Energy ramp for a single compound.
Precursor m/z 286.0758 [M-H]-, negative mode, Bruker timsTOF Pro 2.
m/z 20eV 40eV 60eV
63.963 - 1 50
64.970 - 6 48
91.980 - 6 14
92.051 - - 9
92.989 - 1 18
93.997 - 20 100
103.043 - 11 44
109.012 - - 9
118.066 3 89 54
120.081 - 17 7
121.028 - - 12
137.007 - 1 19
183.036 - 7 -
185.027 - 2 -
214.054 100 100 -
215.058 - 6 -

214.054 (C9H12NO3S-) rules the low-energy spectrum, and 93.997 (CH4NO2S-) rules the high-energy one.
Question: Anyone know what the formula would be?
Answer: C12H17NO5S
Question: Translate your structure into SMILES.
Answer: C(OC)c1ccc(S(=O)(=O)N(C)CCC(=O)O)cc1
